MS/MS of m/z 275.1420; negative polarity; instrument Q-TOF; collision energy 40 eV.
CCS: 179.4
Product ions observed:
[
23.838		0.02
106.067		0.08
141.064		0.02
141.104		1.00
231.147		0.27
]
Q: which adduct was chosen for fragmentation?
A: [M-H]-
Q: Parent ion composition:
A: C15H19N2O3-
Q: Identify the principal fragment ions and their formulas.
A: 141.104 C7H13N2O-, 106.067 C7H8N-
Q: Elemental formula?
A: C15H20N2O3
Q: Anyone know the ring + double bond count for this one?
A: 7
Q: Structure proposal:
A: Cc1ccc(NC(=O)C2CCCCN2C)cc1C(=O)O
Q: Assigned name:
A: 2-methyl-5-(1-methylpiperidine-2-amido)benzoic acid
